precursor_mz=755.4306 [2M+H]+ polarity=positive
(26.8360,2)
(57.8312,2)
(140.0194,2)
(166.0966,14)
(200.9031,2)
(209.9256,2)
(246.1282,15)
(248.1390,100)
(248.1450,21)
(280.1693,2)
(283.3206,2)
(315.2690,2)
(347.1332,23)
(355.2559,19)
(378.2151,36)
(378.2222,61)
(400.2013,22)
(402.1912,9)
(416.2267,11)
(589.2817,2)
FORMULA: C23H27N3O2
NAME: 2-[methyl(1,2,3,4-tetrahydronaphthalen-1-yl)amino]-N-[4-(2-oxopyrrolidin-1-yl)phenyl]acetamide
SMILES: CN(CC(=O)Nc1ccc(N2CCCC2=O)cc1)C1CCCc2ccccc21
INSTRUMENT: Bruker timsTOF Pro 2
COLLISION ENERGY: 20/40 eV combined
CCS: 269.4
